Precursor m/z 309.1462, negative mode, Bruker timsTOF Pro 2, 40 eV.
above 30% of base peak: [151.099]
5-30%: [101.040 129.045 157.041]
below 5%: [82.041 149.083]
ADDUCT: [M-H]-
FORMULA: C16H18N6O
NAME: 2-(1H-indazol-3-yl)-1-[3-(4H-1,2,4-triazol-3-yl)piperidin-1-yl]ethan-1-one
SMILES: c1cccc2[nH]nc(CC(=O)N3CCCC(c4nnc[nH]4)C3)c12
